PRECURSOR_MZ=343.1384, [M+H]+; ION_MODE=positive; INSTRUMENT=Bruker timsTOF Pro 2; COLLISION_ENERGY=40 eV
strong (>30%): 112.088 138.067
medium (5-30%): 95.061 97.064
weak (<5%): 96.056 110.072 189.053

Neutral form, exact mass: 342.1304. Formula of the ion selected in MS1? C15H18F3N4O2+. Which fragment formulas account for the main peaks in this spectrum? 112.088 C5H10N3+. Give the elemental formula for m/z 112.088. C5H10N3+. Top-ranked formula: C15H17F3N4O2. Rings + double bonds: 8. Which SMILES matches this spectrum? COc1ccc(C(NC(=O)Nc2cc(C)nn2C)C(F)F)cc1F. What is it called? 1-[2,2-difluoro-1-(3-fluoro-4-methoxyphenyl)ethyl]-3-(1,3-dimethyl-1H-pyrazol-5-yl)urea.
